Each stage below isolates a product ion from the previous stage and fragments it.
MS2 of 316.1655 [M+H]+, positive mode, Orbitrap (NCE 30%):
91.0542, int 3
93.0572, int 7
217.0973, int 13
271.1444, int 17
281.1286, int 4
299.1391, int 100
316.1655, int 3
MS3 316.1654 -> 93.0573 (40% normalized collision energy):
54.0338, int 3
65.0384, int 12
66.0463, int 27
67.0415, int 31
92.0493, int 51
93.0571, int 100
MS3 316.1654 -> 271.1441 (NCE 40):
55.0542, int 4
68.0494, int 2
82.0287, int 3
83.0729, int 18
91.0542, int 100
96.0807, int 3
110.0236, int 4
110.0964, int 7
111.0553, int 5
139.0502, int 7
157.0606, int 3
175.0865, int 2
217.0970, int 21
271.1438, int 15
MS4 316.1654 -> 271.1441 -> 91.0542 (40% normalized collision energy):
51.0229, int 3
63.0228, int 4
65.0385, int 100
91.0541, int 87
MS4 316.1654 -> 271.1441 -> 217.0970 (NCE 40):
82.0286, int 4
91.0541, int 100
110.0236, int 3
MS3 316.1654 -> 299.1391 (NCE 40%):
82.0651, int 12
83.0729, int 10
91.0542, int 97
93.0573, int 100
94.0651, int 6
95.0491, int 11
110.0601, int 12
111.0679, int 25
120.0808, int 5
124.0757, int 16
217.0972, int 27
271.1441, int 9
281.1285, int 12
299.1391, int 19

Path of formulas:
C17H22N3O3+ -(C11H15N2O3)-> C6H7N+
C17H22N3O3+ -(CH3NO)-> C16H19N2O2+ -(C9H12N2O2)-> C7H7+
C17H22N3O3+ -(CH3NO)-> C16H19N2O2+ -(C4H6)-> C12H13N2O2+
C17H22N3O3+ -(H3N)-> C17H19N2O3+
Formula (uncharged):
C17H21N3O3
Any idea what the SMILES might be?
NC(=O)C1CCN(C2CC(=O)N(Cc3ccccc3)C2=O)CC1
What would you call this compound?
1-(1-benzyl-2,5-dioxopyrrolidin-3-yl)piperidine-4-carboxamide
